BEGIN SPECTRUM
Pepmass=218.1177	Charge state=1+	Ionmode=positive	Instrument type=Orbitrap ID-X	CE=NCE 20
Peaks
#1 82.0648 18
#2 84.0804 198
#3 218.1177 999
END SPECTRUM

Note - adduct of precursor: [M+H]+. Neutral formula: C13H15NO2. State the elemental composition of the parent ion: C13H16NO2+. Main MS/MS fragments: 84.0804 C5H10N+. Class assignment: Organoheterocyclic compounds > Indolizidines. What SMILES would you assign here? O1C(=O)C=C2C=CC3CC12C1CCCCN31.
